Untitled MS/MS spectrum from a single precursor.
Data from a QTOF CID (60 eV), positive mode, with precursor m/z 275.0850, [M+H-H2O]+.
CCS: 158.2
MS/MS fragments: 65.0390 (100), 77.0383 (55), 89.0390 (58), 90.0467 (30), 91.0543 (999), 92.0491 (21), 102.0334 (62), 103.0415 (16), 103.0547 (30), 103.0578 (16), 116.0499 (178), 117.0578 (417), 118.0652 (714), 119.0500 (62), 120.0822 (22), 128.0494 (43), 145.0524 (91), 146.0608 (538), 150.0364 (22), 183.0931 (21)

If [M+H-H2O]+ is correct, the neutral compound is 275.0850 + 17.0033 = 292.0883 Da.
Candidates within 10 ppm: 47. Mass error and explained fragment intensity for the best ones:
C14H16N2O3S +0.4 ppm, 99%
C11H17FN2O4S -3.5 ppm, 99%
C14H13FN2O4 +8.1 ppm, 99%
On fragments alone C14H16N2O3S and C14H13FN2O4 are a draw. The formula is C14H16N2O3S (+0.4 ppm, RDBE 8).
Diagnostic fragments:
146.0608 C9H8NO+, loss of C5H7NOS
119.0500 C8H7O+, loss of C6H8N2OS
118.0652 C8H8N+, loss of C6H7NO2S
117.0578 C8H7N+, loss of C6H8NO2S
116.0499 C8H6N+, loss of C6H9NO2S
102.0334 C7H4N+, loss of C7H11NO2S
91.0543 C7H7+, loss of C7H8N2O2S
89.0390 C7H5+, loss of C7H10N2O2S
77.0383 C6H5+, loss of C8H10N2O2S; phenyl
Fragments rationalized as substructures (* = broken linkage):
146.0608 *CC(=O)Nc1ccc(C)cc1
91.0543 *c1ccc(C)cc1
89.0390 *c1ccc(C)cc1
77.0383 *c1ccc(*)cc1
Matched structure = 2-[(5-methyl-1,2-oxazol-3-yl)methanesulfinyl]-N-(4-methylphenyl)acetamide, C14H16N2O3S, Cc1ccc(NC(=O)CS(=O)Cc2cc(C)on2)cc1
